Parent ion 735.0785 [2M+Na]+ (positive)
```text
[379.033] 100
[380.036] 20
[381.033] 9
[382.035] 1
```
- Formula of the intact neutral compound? C15H11F3N2O3S
- Which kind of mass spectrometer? Bruker timsTOF Pro 2
- CE: 40 eV
- CCS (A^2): 262.1
